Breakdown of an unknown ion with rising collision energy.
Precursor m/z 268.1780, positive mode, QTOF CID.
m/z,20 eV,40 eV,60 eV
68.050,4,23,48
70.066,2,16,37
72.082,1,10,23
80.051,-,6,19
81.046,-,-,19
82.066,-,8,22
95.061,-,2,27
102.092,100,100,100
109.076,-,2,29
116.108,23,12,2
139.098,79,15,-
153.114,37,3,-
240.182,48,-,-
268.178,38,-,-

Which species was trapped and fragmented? [M+H]+. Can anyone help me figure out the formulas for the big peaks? 240.182 C11H22N5O+, 153.114 C7H13N4+, 139.098 C6H11N4+, 116.108 C6H14NO+, 109.076 C6H9N2+, 102.092 C5H12NO+, 95.061 C5H7N2+, 82.066 C5H8N+. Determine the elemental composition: C12H21N5O2. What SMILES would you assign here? COCCN1CCCN(Cc2cn(C)nn2)CC1=O.
